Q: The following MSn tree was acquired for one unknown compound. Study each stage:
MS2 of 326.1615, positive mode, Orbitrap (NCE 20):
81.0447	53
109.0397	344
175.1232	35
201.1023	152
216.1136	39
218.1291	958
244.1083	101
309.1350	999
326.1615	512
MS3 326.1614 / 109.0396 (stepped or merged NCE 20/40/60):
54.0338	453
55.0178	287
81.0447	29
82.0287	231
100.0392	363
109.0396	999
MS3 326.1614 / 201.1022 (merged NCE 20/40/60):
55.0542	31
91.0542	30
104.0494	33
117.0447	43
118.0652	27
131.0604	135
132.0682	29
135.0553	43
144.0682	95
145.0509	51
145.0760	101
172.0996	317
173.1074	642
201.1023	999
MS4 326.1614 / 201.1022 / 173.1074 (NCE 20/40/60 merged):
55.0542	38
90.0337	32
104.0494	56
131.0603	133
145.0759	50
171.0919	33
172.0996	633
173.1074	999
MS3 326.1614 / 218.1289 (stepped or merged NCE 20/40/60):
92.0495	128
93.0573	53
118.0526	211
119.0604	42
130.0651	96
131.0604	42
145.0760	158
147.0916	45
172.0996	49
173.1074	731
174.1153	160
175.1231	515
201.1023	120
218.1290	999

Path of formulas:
C17H20N5O2+, minus C12H15N3O gives C5H5N2O+
C17H20N5O2+, minus C5H7N3O gives C12H13N2O+, minus CO gives C11H13N2+
C17H20N5O2+, minus C5H4N2O gives C12H16N3O+
In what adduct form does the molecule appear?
[M+H]+
Empirical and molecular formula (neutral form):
C17H19N5O2
What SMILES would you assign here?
NC(=O)c1ccc(N2CCCCC2)c(NC(=O)c2ccnnc2)c1
